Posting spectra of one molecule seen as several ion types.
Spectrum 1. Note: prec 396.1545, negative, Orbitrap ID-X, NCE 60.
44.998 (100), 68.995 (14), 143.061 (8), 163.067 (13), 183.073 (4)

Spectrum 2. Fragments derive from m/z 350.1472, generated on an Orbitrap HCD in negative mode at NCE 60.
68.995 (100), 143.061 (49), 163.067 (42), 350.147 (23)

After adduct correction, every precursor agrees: 351.1563 from 396.1545 as [M+HCOO]-; 351.1545 from 350.1472 as [M-H]-.
Formula	C18H20F3N3O
Fragments	from the [M-H]- precursor, 163.067 C9H8FN2-, 143.061 C9H7N2-, 68.995 CF3-
Name	N-Phenethyl-2-(3-trifluoromethyl-4,5,6,7-tetrahydro-indazol-1-yl)-acetamide
Smiles	O=C(Cn1nc(C(F)(F)F)c2c1CCCC2)NCCc1ccccc1
